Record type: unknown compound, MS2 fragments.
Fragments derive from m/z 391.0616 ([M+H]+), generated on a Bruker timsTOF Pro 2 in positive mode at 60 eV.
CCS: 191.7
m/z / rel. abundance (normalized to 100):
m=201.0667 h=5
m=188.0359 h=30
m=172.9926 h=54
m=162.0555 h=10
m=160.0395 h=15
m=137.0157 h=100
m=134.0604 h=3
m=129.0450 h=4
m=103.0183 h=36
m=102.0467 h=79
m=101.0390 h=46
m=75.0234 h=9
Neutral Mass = 390.0538
Precursor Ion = C19H17Cl2N2O3+
Fragments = 172.9926 C8H7Cl2+; 137.0157 C8H6Cl+; 102.0467 C8H6+
Formula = C19H16Cl2N2O3
Rdbe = 12
Groups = amide; imide; benzene ring; aryl chloride
Smiles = O=C1c2cc(C(=O)N(C)C(C)c3ccc(Cl)cc3Cl)ccc2C(=O)N1C
Name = N-[1-(2,4-dichlorophenyl)ethyl]-N,2-dimethyl-1,3-dioxo-2,3-dihydro-1H-isoindole-5-carboxamide
